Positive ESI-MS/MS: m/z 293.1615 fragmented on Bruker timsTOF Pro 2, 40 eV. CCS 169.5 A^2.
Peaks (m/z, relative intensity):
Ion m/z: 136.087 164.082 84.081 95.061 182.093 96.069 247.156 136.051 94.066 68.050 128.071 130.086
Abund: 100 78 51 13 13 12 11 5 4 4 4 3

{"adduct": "[M+H]+", "formula": "C14H20N4O3", "smiles": "CC1CCC(C(=O)O)N1C(=O)Cc1nc(C2CC2)nn1C"}
